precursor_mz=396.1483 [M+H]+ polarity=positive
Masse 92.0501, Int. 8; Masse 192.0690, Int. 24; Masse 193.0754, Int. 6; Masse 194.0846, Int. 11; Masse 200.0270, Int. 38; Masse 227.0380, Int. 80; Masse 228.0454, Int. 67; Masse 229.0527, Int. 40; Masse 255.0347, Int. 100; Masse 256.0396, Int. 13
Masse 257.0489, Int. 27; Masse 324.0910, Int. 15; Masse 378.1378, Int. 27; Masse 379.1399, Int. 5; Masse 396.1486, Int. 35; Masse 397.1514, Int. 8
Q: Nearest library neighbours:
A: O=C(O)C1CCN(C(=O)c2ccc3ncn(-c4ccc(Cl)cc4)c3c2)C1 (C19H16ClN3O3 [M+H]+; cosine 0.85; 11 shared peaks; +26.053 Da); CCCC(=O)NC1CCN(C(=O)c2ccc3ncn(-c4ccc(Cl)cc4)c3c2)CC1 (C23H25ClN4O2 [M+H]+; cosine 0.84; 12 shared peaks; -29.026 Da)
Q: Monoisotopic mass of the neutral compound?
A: 395.1401
Q: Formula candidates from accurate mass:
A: C12H23ClFN9OS (-2.2 ppm), C22H22ClN3O2 (+2.5 ppm), C12H26ClN9S2 (-7.8 ppm), C15H26F5NOS2 (+8.7 ppm); 124 CHNOPSFCl formulas within 10 ppm
Q: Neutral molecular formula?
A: C22H22ClN3O2
Q: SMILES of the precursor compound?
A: O=C(c1ccc2ncn(-c3ccc(Cl)cc3)c2c1)N1CC2CCC(O)CC2C1
Q: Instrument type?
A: Bruker timsTOF Pro 2
Q: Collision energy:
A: 60 eV
Q: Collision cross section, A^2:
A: 204.0
